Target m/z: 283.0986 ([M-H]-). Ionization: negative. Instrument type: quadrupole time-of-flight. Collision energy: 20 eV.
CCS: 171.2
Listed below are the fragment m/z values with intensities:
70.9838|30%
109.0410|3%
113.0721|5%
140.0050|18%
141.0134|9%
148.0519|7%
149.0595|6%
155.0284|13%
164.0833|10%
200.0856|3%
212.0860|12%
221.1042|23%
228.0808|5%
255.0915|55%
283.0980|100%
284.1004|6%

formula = C10H16N6O2S
smiles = CNC(=O)CN1CCN(C(=O)Nc2cnns2)CC1
